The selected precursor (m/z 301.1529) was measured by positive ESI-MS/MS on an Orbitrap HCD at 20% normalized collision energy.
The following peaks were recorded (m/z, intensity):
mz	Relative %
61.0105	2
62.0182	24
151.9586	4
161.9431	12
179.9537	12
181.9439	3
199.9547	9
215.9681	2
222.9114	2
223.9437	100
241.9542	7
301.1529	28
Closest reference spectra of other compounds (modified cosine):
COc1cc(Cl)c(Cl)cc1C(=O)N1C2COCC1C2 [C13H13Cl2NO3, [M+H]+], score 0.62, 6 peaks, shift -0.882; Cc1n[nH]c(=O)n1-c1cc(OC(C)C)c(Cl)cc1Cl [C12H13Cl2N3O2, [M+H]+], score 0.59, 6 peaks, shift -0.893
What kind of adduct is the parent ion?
[M+Na]+
Determine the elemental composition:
C15H22N2O3
